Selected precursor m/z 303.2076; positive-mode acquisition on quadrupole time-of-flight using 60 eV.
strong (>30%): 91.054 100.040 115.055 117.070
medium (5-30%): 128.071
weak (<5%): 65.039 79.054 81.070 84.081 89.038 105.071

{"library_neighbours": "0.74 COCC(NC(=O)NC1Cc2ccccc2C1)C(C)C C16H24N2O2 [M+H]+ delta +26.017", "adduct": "[M+H]+", "neutral_mass": "302.1994", "candidate_formulas": "C16H31O3P (-2.5 ppm), C18H26N2O2 (+3.0 ppm), C13H27ClN6 (+5.8 ppm), C13H24F2N6 (-9.0 ppm); 12 CHNOPSFCl formulas within 10 ppm", "formula": "C18H26N2O2", "fragments": "117.070 C9H9+, 115.055 C9H7+, 91.054 C7H7+", "diagnostic_ions": "91.054 = benzyl/tropylium, 84.081 = tetrahydropyridinium (piperidine type)", "groups": "tertiary amine, carbamate, benzene ring, piperidine", "smiles": "CC1CCCC(c2ccccc2)N1CCCN1CCOC1=O"}
